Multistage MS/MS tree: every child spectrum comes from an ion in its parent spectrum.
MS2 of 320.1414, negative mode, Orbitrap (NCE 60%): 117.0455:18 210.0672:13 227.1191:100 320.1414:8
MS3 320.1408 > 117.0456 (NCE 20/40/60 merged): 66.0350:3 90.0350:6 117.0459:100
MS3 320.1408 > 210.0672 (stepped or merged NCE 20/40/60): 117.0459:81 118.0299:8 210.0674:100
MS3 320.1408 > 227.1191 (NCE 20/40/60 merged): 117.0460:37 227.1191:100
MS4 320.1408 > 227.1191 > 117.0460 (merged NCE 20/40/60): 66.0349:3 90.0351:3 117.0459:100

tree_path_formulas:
C19H18N3O2- -(C7H10O)-> C12H8N3O-
What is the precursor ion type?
[M-H]-
Molecular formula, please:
C19H19N3O2
Structure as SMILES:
O=C(Nc1ccc(-c2nc3ncccc3o2)cc1)C1CCCCC1
Exam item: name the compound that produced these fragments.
N-(4-[1,3]oxazolo[4,5-b]pyridin-2-ylphenyl)cyclohexanecarboxamide
